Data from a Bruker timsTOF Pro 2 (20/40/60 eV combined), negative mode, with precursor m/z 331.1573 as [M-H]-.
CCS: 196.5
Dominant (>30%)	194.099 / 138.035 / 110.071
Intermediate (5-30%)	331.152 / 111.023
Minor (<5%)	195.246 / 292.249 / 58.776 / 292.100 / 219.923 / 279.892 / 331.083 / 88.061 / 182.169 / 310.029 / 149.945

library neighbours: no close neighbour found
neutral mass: 332.1649
formula: C17H21FN4O2
fragments: 194.099 C11H13FNO-; 110.071 C5H8N3-
rdbe: 9
groups: urea; benzene ring; pyrazole; aryl fluoride
name: 3-(1,3-dimethyl-1H-pyrazol-5-yl)-1-(7-fluoro-2,2-dimethyl-3,4-dihydro-2H-1-benzopyran-4-yl)urea
smiles: Cc1cc(NC(=O)NC2CC(C)(C)Oc3cc(F)ccc32)n(C)n1
